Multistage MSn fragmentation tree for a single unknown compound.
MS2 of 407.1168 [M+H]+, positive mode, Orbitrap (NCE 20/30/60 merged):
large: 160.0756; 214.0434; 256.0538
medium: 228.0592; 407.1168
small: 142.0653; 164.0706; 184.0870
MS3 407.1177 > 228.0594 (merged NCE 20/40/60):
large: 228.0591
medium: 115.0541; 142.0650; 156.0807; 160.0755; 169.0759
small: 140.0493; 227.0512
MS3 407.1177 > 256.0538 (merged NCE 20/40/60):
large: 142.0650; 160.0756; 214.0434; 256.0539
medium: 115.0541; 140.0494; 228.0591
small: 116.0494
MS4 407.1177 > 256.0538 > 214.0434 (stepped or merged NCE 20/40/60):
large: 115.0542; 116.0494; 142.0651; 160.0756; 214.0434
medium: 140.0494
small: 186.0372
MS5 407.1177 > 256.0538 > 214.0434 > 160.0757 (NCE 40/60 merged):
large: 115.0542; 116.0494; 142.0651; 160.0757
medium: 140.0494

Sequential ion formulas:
C21H19N4O3S+ -(C9H9NO3)-> C12H10N3S+
C21H19N4O3S+ -(C8H9NO2)-> C13H10N3OS+ -(C2H2O)-> C11H8N3S+
- State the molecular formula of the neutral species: C21H18N4O3S
- Tentative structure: Cc1cc2nnc(SCC(=O)Nc3ccc4c(c3)OCCO4)n2c2ccccc12
